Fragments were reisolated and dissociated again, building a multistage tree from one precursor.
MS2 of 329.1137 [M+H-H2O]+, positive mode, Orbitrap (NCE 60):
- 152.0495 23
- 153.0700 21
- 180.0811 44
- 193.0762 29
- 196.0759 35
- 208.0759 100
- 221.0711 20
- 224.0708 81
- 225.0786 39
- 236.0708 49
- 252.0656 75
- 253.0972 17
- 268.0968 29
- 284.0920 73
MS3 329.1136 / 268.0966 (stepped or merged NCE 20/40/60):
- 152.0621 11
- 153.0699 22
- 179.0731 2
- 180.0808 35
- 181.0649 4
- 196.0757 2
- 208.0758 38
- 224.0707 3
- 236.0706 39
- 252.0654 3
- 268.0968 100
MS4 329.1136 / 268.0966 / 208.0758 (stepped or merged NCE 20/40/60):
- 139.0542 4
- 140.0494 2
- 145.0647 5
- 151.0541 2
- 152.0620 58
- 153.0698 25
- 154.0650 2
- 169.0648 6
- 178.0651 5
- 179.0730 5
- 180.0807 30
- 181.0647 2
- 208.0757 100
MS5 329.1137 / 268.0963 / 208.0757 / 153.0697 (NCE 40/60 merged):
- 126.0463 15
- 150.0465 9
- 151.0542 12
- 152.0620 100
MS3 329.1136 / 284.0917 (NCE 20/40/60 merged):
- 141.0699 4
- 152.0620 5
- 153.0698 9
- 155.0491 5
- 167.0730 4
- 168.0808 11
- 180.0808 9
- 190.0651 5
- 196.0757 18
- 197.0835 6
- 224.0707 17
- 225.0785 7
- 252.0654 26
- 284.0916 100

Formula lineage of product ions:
C17H17N2O5+, minus CH3NO2 gives C16H14NO3+, minus C2H4O2 gives C14H10NO+, minus C2HNO gives C12H9+
C17H17N2O5+, minus CH3NO gives C16H14NO4+
Neutral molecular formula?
C17H18N2O6
Ontology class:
Pyridines and derivatives / Hydropyridines
Proposed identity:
nifedipine
Structure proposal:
COC(=O)C1=C(C)NC(C)=C(C(=O)OC)C1c1ccccc1[N+](=O)[O-]
